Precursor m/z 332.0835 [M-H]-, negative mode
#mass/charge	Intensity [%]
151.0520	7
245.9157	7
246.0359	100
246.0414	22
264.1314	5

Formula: C13H20ClN3O3S
Fragments: 246.0359 C10H13ClNO2S-
Groups: amide; primary amine; sulfonamide; benzene ring; aryl chloride
Smiles: CC(C)N(C)S(=O)(=O)c1ccc(Cl)c(C(=O)NCCN)c1
Instrument: Bruker timsTOF Pro 2
Collision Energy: 20/40 eV combined
Ccs: 176.4
